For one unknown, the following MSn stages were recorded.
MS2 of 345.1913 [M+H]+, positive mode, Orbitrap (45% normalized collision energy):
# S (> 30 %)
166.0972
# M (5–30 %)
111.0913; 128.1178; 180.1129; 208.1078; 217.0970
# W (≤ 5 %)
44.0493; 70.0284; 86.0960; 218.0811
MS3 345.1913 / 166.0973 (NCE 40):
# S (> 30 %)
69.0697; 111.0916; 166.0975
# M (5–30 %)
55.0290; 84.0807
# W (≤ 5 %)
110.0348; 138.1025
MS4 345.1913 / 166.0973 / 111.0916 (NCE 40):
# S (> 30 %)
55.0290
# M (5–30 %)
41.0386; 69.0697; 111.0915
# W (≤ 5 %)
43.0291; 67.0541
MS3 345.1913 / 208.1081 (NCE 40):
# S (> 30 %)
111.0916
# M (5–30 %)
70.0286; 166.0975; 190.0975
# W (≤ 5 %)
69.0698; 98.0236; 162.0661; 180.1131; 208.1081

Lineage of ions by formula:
C18H25N4O3+, minus C10H13NO2 gives C8H12N3O+, minus C2HNO gives C6H11N2+
C18H25N4O3+, minus C8H11NO gives C10H14N3O2+
1. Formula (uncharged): C18H24N4O3
2. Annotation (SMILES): CCOc1ccc(NC(=O)C2CC(=O)NC(N3CCCCC3)=N2)cc1
